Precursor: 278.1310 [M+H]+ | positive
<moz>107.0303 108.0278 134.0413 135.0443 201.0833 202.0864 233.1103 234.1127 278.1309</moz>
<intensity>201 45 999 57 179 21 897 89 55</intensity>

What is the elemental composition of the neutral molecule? C14H16FN3O2
What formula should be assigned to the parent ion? C14H17FN3O2+
What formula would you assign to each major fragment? 233.1103 C13H14FN2O+, 201.0833 C12H10FN2+, 134.0413 C8H5FN+, 107.0303 C7H4F+
Detected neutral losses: CH3NO (formamide (or NH3 + CO)) to 233.1103
What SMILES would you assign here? COC1CC(C(N)=O)N(Cc2ccc(F)c(C#N)c2)C1
MS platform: Bruker timsTOF Pro 2
Which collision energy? 20/40/60 eV combined
Collision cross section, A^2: 166.2
